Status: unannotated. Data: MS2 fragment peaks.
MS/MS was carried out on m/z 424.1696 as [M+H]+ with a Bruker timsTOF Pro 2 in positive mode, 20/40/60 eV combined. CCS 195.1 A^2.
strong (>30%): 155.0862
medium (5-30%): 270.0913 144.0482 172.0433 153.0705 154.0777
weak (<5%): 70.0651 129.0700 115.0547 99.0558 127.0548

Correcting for [M+H]+, the parent compound comes out at 424.1696 - 1.0073 = 423.1623 Da.
At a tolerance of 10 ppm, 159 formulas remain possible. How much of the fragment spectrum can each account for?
C16H25N9OS2 -0.1 ppm, 100%
C21H19F2N7O +1.0 ppm, 100%
C23H25N3O3S +1.6 ppm, 100%
Fragment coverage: C23H25N3O3S equals C16H25N9OS2. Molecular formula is C23H25N3O3S (+1.6 ppm, RDBE 13).
Fragments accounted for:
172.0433 C7H10NO2S+, loss of C16H16N2O
155.0862 C12H11+, loss of C11H15N3O3S
154.0777 C12H10+, loss of C11H16N3O3S
153.0705 C12H9+, loss of C11H17N3O3S
144.0482 C6H10NOS+, loss of C17H16N2O2
The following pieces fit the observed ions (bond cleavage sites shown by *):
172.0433 *C(=O)CSCC(=O)N(*)C1CC1
155.0862 *C(C)c1cccc2ccccc12
154.0777 *C(C)c1cccc2ccccc12
153.0705 *C(C)c1cccc2ccccc12
Identification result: N-cyclopropyl-2-({[(5-methyl-1,2-oxazol-3-yl)carbamoyl]methyl}sulfanyl)-N-[1-(naphthalen-1-yl)ethyl]acetamide (C23H25N3O3S) with SMILES Cc1cc(NC(=O)CSCC(=O)N(C2CC2)C(C)c2cccc3ccccc23)no1.
